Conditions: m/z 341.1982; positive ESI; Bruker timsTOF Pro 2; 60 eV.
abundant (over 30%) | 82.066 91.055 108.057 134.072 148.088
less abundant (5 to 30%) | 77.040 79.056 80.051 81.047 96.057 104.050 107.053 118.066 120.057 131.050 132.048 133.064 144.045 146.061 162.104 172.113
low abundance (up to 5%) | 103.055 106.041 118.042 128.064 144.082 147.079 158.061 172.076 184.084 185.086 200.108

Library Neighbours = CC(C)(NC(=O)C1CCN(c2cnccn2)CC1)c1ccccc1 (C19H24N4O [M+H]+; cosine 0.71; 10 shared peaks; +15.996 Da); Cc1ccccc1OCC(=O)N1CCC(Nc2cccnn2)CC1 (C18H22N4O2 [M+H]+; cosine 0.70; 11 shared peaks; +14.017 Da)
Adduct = [M+H]+
Neutral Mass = 340.1899
Candidate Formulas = C16H33FO2S2 (+0.9 ppm), C19H24N4O2 (+2.9 ppm), C17H34Cl2O2 (-7.8 ppm), C16H25F5N2 (-8.4 ppm); 36 CHNOPSFCl formulas within 10 ppm
Formula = C19H24N4O2
Precursor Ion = C19H25N4O2+
Fragments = 148.088 C8H10N3+, 134.072 C7H8N3+, 108.057 C5H6N3+, 91.055 C7H7+, 82.066 C5H8N+
Diagnostic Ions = 91.055 = benzyl/tropylium; 77.040 = phenyl
Smiles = CCOC(C(=O)N1CCC(Nc2cccnn2)CC1)c1ccccc1
